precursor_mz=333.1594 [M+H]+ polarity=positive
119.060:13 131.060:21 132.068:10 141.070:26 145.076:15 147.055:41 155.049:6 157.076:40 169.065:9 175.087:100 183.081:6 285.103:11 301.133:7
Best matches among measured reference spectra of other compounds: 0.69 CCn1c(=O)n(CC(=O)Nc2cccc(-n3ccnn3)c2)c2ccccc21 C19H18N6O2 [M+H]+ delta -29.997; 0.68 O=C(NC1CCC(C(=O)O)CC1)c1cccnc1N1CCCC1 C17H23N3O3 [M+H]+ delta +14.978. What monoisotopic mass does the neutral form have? 332.1525. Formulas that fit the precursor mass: C13H21F5N2O2 (-0.6 ppm), C21H20N2O2 (-1.1 ppm), C14H25F4O2P (-2.1 ppm), C10H25FN4O5S (-2.5 ppm); 25 CHNOPSFCl formulas within 5 ppm. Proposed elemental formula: C21H20N2O2. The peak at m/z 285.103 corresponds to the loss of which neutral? C2H8O. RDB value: 13. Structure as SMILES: COCc1nc2ccccc2n1CCOc1cccc2ccccc12. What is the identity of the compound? 2-(methoxymethyl)-1-[2-(1-naphthyloxy)ethyl]-1H-benzimidazole. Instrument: Orbitrap ID-X. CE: NCE 60.
